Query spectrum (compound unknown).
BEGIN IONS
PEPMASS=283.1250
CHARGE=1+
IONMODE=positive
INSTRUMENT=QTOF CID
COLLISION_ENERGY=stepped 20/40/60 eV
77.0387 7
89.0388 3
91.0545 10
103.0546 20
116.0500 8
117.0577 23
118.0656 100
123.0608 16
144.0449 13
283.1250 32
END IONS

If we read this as [M+H]+, the neutral should be 283.1250 - 1.0073 = 282.1177 Da.
The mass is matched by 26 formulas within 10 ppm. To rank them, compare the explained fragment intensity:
C14H16F2N2O2 -0.9 ppm, 100%
C17H15FN2O +3.1 ppm, 100%
C10H12F2N8 +8.6 ppm, 100%
C12H18N4O2S +9.5 ppm, 100%
NOTE: C17H15FN2O and C10H12F2N8 tie on coverage -> reporting C17H15FN2O (+3.1 ppm, RDBE 11)
Which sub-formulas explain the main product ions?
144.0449 C9H6NO+, loss of C8H10FN
123.0608 C8H8F+, loss of C9H8N2O
118.0656 C8H8N+, loss of C9H8FNO
117.0577 C8H7N+, loss of C9H9FNO
103.0546 C8H7+, loss of C9H9FN2O
Verdict: N-[2-(4-fluorophenyl)ethyl]indolizine-2-carboxamide, formula C17H15FN2O, SMILES O=C(NCCc1ccc(F)cc1)c1cc2ccccn2c1.
